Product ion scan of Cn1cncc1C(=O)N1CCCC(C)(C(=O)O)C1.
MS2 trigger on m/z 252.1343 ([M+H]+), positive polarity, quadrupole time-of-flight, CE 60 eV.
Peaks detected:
70.030/0.111 70.066/0.353 79.055/0.268 81.046/0.840 81.071/0.171 82.053/0.736 82.065/0.168 83.061/0.712 83.073/0.174 95.025/0.124 95.061/0.214 96.070/0.110 96.081/0.165 98.097/0.868 109.040/1.000 138.066/0.551
CCS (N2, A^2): 156.4
